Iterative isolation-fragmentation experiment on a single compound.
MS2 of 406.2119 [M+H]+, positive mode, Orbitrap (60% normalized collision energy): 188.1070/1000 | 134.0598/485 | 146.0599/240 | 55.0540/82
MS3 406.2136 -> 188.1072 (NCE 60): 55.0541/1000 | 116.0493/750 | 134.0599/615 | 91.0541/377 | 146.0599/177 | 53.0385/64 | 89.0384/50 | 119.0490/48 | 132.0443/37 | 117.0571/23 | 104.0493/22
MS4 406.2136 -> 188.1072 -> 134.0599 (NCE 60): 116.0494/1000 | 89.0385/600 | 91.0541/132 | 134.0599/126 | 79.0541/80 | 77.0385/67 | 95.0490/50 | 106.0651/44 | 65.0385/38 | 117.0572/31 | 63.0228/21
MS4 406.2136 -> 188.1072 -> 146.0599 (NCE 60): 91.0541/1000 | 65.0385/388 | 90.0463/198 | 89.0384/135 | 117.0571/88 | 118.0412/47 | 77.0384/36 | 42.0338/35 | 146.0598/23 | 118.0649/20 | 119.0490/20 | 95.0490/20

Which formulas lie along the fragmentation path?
C24H28N3O3+ -(C12H14N2O2)-> C12H14NO+ -(C4H6)-> C8H8NO+
C24H28N3O3+ -(C12H14N2O2)-> C12H14NO+ -(C3H6)-> C9H8NO+
Q: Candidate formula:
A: C24H27N3O3
Q: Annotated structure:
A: C1(=O)c2ccccc2CN1C(C(=O)NCCc1c[nH]c2ccc(OC)cc12)C(C)C
Q: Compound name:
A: EiM08-27874
